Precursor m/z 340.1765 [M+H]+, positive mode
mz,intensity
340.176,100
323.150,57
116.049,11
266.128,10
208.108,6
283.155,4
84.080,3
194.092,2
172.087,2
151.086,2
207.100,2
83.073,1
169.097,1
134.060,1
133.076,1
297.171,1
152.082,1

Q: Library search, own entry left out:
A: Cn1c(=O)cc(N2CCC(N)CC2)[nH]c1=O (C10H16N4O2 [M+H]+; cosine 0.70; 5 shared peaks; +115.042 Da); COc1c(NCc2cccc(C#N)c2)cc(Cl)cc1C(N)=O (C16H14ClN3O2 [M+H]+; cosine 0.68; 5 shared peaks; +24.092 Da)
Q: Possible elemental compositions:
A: C18H21N5O2 (-0.9 ppm), C10H25N7O4S (+1.0 ppm), C12H27Cl2N7 (-3.8 ppm); 16 CHNOPSFCl formulas within 5 ppm
Q: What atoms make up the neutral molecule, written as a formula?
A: C18H21N5O2
Q: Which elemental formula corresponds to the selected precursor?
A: C18H22N5O2+
Q: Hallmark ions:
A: 84.080 = tetrahydropyridinium (piperidine type)
Q: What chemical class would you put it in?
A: Benzenoids > Benzene and substituted derivatives > Benzonitriles
Q: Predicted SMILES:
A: N#Cc1ccccc1Cn1c(N2CCCC(N)C2)cc(=O)n(C)c1=O
Q: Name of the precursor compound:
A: Alogliptin
Q: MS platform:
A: Orbitrap ID-X
Q: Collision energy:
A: 20% (normalized)
